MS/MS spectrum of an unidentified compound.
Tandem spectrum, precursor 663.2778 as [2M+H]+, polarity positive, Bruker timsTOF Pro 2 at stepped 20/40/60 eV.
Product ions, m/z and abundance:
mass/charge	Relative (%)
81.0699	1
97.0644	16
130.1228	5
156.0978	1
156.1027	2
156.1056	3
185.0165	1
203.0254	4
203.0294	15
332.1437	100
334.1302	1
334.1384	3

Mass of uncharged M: 331.1354
Note: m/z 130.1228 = C7H16NO+
Write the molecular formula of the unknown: C17H21N3O2S
Total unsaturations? 9
Give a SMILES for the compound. CN(CC1CCCOC1)C(=O)Nc1csnc1-c1ccccc1
